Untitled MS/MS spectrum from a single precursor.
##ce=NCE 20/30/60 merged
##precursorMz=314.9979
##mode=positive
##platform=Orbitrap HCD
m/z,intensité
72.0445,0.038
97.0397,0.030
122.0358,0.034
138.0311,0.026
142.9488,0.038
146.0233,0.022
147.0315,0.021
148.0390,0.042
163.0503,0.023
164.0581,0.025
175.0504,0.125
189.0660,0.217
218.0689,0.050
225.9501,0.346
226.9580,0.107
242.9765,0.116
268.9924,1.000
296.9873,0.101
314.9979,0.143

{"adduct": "[M+H]+", "precursor_ion": "C11H12BrN2O4+", "fragments": "268.9924 C10H10BrN2O2+; 225.9501 C8H5BrNO2+; 189.0660 C10H9N2O2+", "formula": "C11H11BrN2O4", "groups": "amide, alcohol, benzene ring, aryl bromide", "smiles": "CC(O)C(=O)NN=Cc1cc2c(cc1Br)OCO2", "name": "N'-[(6-bromo-1,3-benzodioxol-5-yl)methylene]-2-hydroxypropanohydrazide"}
